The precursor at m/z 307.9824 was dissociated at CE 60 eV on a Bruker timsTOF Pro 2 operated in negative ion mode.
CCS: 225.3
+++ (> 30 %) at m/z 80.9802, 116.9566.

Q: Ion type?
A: [M-H]-
Q: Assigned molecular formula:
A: C10H12ClNO4S2
Q: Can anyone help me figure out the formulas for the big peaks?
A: 116.9566 C4H2ClS-, 80.9802 C4HS-
Q: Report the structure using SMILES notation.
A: CC1CCN(S(=O)(=O)c2ccc(Cl)s2)C1C(=O)O
